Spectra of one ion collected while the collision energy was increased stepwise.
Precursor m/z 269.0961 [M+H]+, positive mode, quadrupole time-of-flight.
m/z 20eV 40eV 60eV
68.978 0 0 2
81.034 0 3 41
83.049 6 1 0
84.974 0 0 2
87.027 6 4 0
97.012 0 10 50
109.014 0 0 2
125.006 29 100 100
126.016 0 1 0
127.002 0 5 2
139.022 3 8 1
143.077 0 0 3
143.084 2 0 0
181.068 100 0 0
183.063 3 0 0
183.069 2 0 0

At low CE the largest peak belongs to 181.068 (C10H13OS+); by high CE, 125.006 (C6H5OS+) is largest.
Q: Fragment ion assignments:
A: 181.068 C10H13OS+, 125.006 C6H5OS+, 97.012 C5H5S+, 81.034 C5H5O+
Q: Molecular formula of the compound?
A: C12H16N2O3S
Q: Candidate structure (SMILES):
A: CC(C)C(Sc1ccc(O)cc1)C(=O)NC(N)=O
Q: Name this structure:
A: {2-[(4-hydroxyphenyl)sulfanyl]-3-methylbutanoyl}urea
